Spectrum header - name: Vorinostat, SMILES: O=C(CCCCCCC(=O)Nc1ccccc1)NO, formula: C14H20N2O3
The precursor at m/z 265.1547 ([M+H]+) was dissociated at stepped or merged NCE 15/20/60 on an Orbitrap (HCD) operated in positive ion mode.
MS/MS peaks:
(232.134,999),
(172.097,695),
(55.054,480),
(94.065,456),
(139.075,199),
(92.049,196),
(95.049,188),
(120.044,159)
